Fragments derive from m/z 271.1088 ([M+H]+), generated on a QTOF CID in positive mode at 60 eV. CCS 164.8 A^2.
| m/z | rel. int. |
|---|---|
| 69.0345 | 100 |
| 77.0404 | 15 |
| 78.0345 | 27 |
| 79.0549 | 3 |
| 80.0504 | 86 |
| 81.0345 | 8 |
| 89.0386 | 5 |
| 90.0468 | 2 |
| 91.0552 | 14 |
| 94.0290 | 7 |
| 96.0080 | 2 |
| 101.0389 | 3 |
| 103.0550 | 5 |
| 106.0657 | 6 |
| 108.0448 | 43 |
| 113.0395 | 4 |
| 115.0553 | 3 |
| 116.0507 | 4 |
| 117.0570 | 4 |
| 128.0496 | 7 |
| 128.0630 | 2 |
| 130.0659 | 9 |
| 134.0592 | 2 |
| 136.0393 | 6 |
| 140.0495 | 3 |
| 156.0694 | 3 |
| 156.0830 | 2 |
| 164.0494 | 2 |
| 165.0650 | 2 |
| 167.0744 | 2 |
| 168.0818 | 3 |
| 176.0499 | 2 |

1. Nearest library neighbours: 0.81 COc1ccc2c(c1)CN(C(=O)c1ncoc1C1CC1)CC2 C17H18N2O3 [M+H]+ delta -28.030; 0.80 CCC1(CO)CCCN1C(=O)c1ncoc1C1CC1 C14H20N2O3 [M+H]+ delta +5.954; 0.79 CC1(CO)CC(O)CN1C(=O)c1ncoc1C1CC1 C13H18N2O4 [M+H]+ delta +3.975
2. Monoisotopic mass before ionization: 270.1004
3. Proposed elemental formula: C15H14N2O3
4. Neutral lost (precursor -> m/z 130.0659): C6H7NO3
5. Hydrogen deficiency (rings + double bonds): 10
6. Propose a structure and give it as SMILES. O=C(Nc1ccc2c(c1)COC2)c1ncoc1C1CC1
